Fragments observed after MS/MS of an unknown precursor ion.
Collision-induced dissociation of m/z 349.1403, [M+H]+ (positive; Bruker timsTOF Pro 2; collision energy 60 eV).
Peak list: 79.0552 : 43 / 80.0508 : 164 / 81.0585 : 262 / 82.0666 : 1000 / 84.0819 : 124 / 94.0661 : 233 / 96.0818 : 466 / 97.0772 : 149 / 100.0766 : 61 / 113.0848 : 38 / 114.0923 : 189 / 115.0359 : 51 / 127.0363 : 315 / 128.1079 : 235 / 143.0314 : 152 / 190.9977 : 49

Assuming [M+H]+, subtracting the adduct gives 349.1403 - 1.0073 = 348.1330 Da for the neutral.
Elemental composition C15H22F2N2O3S (+3.2 ppm, RDBE 5), picked from 83 formulas within 10 ppm.
Product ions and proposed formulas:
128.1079 C7H14NO+, loss of C8H9F2NO2S
127.0363 C7H5F2+, loss of C8H18N2O3S
96.0818 C6H10N+, loss of C9H13F2NO3S
82.0666 C5H8N+, loss of C10H15F2NO3S
81.0585 C5H7N+, loss of C10H16F2NO3S
Parts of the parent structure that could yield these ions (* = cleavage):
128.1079 *CC1CC(OC)CN1C
127.0363 *c1cc(C)c(F)cc1F
96.0818 *CC1CC(*)CN1C
82.0666 *C1CC(*)N(C)C1
Compound: COC1CC(CN(C)S(=O)(=O)c2cc(C)c(F)cc2F)N(C)C1; Formula: C15H22F2N2O3S
